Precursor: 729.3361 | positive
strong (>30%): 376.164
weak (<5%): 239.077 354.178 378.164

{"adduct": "[2M+Na]+", "formula": "C20H23N3O3", "precursor_ion": "C40H46N6NaO6+", "instrument": "Bruker timsTOF Pro 2", "collision_energy": "40 eV", "ccs": "283.4"}
